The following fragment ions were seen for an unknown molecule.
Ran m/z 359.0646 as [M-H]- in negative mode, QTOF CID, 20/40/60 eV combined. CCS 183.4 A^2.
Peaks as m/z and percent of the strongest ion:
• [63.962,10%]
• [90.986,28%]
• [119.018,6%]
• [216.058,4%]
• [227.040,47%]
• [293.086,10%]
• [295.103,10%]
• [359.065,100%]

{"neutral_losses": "O2S (sulfur dioxide) to 295.103", "formula": "C16H16N4O2S2", "groups": "sulfone; pyridine; thiophene; pyrimidine", "smiles": "O=S1(=O)CCCC1CNc1nc(-c2ccccn2)nc2sccc12"}
